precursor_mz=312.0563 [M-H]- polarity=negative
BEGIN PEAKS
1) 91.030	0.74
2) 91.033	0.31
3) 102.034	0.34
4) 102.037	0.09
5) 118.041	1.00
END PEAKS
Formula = C14H11N5O2S
Smiles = N#Cc1ccccc1S(=O)(=O)NCc1nnc2ccccn12
Instrument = Bruker timsTOF Pro 2
Collision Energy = 60 eV
Ccs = 167.1
